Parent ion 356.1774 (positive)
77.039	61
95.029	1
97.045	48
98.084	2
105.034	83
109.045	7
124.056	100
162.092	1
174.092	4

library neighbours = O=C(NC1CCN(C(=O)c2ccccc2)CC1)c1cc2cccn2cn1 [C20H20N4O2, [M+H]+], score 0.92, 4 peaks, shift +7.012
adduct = [M+H]+
formula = C20H22FN3O2
smiles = NC(=O)C(c1ccc(F)cc1)N1CCCN(C(=O)c2ccccc2)CC1
instrument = Bruker timsTOF Pro 2
collision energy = 60 eV
ccs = 182.9
